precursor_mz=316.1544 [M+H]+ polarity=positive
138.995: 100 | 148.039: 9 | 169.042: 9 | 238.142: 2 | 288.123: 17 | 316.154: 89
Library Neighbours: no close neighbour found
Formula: C18H21NO4
Instrument: Orbitrap ID-X
Collision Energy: NCE 20
